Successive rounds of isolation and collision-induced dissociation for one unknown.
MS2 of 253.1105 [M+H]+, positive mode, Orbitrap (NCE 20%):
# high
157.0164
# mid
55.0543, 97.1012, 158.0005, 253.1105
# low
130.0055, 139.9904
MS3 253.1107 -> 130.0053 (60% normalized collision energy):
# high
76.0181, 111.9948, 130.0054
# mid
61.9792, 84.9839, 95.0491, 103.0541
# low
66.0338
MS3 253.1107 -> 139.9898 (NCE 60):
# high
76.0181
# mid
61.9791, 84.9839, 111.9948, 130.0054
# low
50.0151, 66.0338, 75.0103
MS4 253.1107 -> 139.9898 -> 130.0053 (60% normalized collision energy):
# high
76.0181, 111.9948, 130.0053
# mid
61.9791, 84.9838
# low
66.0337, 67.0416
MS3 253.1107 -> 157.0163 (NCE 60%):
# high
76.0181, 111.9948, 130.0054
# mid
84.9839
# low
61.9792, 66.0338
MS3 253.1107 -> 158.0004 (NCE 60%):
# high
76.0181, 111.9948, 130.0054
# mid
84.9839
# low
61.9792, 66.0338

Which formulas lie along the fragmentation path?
C13H18ClN2O+ -(C7H15N)-> C6H3ClNO+
C13H18ClN2O+ -(C7H12)-> C6H6ClN2O+
formula	C13H17ClN2O
smiles	CC(NC(=O)c1ncccc1Cl)C1CCCC1
